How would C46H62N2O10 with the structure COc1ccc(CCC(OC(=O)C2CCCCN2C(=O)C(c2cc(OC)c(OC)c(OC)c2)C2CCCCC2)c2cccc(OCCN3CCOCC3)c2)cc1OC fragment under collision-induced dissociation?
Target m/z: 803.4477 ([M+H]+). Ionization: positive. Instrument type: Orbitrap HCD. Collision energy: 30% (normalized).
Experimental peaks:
m/z 84.0806=9 (C5H10N+)|95.0854=15 (C7H11+)|114.0912=91 (C6H12NO+)|130.0862=88 (C6H12NO2+)|151.0753=100 (C9H11O2+)|181.0863=17 (C10H13O3+)|263.1643=45 (C16H23O3+)|384.2175=79 (C23H30NO4+).
